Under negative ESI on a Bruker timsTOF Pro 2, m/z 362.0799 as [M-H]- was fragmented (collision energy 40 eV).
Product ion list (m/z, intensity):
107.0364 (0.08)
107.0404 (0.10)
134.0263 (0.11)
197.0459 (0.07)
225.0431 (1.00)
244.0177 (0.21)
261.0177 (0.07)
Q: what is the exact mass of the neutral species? 363.0874. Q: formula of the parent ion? C18H17ClNO5-. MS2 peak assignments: 244.0177 C13H7ClNO2-, 225.0431 C13H7NO3-, 134.0263 C7H4NO2-. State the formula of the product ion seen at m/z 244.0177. C13H7ClNO2-. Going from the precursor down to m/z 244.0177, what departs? C5H10O3. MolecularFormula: C18H18ClNO5. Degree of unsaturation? 10. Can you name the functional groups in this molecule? carboxylic acid; amide; methoxy; benzene ring; aryl chloride. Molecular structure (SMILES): COc1cccc(Cl)c1C(=O)Nc1ccc(OCCCC(=O)O)cc1. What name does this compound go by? 4-[4-(2-chloro-6-methoxybenzamido)phenoxy]butanoic acid.
